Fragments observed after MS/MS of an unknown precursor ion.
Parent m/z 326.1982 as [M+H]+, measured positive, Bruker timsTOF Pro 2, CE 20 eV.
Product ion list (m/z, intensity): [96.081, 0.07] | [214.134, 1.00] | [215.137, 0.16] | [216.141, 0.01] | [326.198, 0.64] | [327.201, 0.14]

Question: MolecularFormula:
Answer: C18H23N5O
Question: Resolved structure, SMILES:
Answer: CCCc1noc(CN2CCC(c3nc4ccccc4[nH]3)CC2)n1
